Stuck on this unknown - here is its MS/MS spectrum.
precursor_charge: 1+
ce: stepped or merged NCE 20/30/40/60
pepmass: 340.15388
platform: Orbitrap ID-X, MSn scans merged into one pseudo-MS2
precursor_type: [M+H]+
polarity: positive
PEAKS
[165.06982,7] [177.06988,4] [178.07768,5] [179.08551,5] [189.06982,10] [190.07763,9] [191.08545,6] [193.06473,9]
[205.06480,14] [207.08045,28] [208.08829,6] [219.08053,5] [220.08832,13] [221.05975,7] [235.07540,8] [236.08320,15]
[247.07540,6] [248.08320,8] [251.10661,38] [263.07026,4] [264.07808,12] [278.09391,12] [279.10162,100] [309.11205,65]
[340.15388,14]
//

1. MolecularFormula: C20H21NO4
2. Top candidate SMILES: c1c(OC)c(OC)cc2c1-c1c3c(cc4c1C(C2)N(C)CC4)OCO3
3. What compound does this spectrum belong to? L-dicentrine
4. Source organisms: Stephania pierrei, Stephania abyssinica and others
